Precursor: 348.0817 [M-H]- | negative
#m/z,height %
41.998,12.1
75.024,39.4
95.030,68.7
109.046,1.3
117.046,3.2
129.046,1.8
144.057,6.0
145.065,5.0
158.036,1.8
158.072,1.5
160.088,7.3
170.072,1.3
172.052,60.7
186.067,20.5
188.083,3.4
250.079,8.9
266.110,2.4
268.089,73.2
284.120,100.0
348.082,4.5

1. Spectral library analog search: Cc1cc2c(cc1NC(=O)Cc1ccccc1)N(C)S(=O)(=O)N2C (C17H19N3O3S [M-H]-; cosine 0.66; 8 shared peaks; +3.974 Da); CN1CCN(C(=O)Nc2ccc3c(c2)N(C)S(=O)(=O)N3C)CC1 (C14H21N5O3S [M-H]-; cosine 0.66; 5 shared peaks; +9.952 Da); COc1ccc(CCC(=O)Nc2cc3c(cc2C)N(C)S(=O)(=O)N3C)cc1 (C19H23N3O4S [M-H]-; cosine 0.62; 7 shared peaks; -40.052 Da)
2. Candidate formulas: C17H9F2N7 (+0.6 ppm), C11H16F5N3O2S (+1.8 ppm), C16H16FN3O3S (-1.9 ppm), C13H18Cl2FN5O (+5.0 ppm); 51 CHNOPSFCl formulas within 5 ppm
3. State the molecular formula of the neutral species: C16H16FN3O3S
4. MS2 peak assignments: 284.120 C16H15FN3O-, 268.089 C15H11FN3O-, 250.079 C15H9FN3-, 188.083 C10H10N3O-, 160.088 C9H10N3-, 95.030 C6H4F-, 75.024 C6H3-, 41.998 CNO-
5. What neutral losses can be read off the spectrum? O2S (sulfur dioxide) to 284.120
6. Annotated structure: Cc1cc2c(cc1NC(=O)c1cccc(F)c1)N(C)S(=O)(=O)N2C
7. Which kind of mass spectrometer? Orbitrap ID-X, MSn scans merged into one pseudo-MS2
8. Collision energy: NCE 15/20/40/60 merged
